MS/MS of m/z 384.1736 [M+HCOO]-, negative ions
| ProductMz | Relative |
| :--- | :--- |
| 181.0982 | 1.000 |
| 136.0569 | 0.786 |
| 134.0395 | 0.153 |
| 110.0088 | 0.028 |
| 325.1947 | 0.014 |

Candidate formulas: C22H26ClN (+0.1 ppm), C17H23F2N3O2 (-1.3 ppm), C12H29N5O2S2 (-2.6 ppm), C18H27FNO2P (-2.8 ppm), C11H26ClN7O3 (-9.3 ppm); 32 CHNOPSFCl formulas within 10 ppm
Formula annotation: C17H23F2N3O2
What's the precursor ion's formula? C18H24F2N3O4-
Which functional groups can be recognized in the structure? amide, tertiary amine, benzene ring, aryl fluoride
Structure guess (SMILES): NC(=O)CN(CC(=O)NCCc1c(F)cccc1F)C1CCCC1
Title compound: 2-[(carbamoylmethyl)(cyclopentyl)amino]-N-[2-(2,6-difluorophenyl)ethyl]acetamide
Instrument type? Bruker timsTOF Pro 2
CE: stepped 20/40/60 eV
Collision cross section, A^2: 185.5
